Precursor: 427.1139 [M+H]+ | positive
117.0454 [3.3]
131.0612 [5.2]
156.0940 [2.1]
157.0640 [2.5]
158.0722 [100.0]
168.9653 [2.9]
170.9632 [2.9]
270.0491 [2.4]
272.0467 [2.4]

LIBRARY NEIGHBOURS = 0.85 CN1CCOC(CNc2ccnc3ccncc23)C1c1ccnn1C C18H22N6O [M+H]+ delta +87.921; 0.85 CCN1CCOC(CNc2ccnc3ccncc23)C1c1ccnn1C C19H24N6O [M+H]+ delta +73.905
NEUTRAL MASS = 426.1055
FORMULA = C21H23BrN4O
GROUPS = secondary amine; benzene ring; pyridine; imidazole; aryl bromide
NAME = {[4-(4-bromophenyl)oxan-4-yl]methyl}[(1H-imidazol-2-yl)(pyridin-3-yl)methyl]amine
SMILES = Brc1ccc(C2(CNC(c3cccnc3)c3ncc[nH]3)CCOCC2)cc1
INSTRUMENT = Bruker timsTOF Pro 2
COLLISION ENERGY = 20/40/60 eV combined
CCS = 195.1
